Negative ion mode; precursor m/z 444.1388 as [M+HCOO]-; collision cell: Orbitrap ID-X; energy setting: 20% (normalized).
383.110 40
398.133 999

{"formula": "C18H20F3N3O4", "smiles": "COc1cc(NC(=O)Cn2nc(C(F)(F)F)c3c2CCC3)cc(OC)c1OC"}
